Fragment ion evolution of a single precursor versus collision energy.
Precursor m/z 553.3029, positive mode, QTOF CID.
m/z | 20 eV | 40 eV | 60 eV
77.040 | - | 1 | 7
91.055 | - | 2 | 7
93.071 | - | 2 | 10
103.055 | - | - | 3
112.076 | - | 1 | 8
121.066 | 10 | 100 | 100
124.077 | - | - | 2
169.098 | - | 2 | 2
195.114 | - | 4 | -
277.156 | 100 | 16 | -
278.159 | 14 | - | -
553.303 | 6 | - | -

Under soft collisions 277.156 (C15H21N2O3+) leads; under hard collisions 121.066 (C8H9O+) leads.
1. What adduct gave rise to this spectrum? [2M+H]+
2. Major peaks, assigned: 277.156 C15H21N2O3+, 121.066 C8H9O+, 93.071 C7H9+
3. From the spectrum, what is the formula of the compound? C15H20N2O3
4. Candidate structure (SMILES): CC1(C(=O)N2CCCc3occc3C2)CCC(=O)NC1
